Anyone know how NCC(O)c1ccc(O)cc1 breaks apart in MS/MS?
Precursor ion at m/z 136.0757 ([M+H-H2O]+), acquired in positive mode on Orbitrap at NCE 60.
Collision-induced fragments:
strong at m/z 65.0384 [C5H5+], 91.0540 [C7H7+].
medium at m/z 95.0490 [C6H7O+], 107.0490 [C7H7O+].
weak at m/z 79.0540 [C6H7+], 94.0412 [C6H6O+].
